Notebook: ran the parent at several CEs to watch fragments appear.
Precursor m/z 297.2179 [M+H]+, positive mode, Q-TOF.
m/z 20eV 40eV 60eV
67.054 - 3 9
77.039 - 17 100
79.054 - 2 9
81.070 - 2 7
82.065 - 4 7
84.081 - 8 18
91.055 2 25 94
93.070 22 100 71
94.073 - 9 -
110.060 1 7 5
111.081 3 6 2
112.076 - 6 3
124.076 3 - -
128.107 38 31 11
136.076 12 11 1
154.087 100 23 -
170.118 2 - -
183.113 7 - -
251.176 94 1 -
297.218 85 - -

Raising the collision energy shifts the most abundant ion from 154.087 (C8H12NO2+) to 77.039 (C6H5+).
Anyone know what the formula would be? C16H28N2O3
Compound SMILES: CCOC1CC(CCNC(=O)N2C3CCC2CC(O)C3)C1
